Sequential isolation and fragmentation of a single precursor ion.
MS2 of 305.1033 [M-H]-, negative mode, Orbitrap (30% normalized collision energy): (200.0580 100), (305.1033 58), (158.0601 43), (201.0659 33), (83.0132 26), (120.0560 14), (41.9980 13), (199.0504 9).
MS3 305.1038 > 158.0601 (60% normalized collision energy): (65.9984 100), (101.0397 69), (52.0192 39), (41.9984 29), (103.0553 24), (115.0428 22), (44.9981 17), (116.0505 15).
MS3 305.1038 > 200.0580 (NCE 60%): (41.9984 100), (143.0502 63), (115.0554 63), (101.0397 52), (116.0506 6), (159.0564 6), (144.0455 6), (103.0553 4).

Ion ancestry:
C17H13N4O2- -(C7H5N3O)-> C10H8NO-
C17H13N4O2- -(C6H5N2)-> C11H8N2O2-
- Which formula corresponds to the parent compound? C17H14N4O2
- What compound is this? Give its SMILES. Cc1onc(-c2ccccc2)c1C(=O)NN=Cc1ccncc1
